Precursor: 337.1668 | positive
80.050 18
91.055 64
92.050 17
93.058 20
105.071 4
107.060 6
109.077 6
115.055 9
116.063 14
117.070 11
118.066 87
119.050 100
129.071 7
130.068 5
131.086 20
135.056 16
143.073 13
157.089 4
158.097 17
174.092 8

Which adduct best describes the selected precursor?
[M+H]+
Possible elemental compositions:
C14H23F3N4S (-0.1 ppm), C12H20N10S (+0.6 ppm), C19H20N4O2 (+2.7 ppm), C17H19F3N4 (+9.9 ppm); 43 CHNOPSFCl formulas within 10 ppm
Chemical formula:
C19H20N4O2
Precursor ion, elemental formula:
C19H21N4O2+
What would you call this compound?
3-{2-[2-(4-methylphenyl)-1,3-oxazol-4-yl]ethyl}-1-[(pyridin-4-yl)methyl]urea
Tentative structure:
c1cc(C)ccc1-c1nc(CCNC(=O)NCc2ccncc2)co1
MS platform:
Bruker timsTOF Pro 2
Collision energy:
60 eV
CCS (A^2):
179.3
